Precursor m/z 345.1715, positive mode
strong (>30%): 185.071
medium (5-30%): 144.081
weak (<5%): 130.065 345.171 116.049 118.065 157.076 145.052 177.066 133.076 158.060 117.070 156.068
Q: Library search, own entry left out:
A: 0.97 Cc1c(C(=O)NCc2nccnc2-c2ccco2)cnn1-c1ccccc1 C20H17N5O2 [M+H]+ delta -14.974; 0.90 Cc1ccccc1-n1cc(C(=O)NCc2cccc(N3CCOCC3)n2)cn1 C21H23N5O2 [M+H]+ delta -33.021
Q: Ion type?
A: [M+H]+
Q: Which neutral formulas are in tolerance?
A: C21H20N4O (+1.5 ppm), C10H23ClF2N8O (-2.7 ppm), C15H30F2O2S2 (-3.8 ppm), C11H26F2N6S2 (+4.0 ppm), C13H24F4N4S (-4.5 ppm); 28 CHNOPSFCl formulas within 5 ppm
Q: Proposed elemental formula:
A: C21H20N4O
Q: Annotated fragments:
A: 185.071 C11H9N2O+, 144.081 C10H10N+, 130.065 C9H8N+
Q: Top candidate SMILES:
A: Cc1cnn(-c2ccccc2)c1C(=O)NCCc1c[nH]c2ccccc12
Q: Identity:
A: N-[2-(1H-indol-3-yl)ethyl]-4-methyl-1-phenyl-1H-pyrazole-5-carboxamide
Q: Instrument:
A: Orbitrap ID-X
Q: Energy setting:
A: stepped or merged NCE 20/30/60
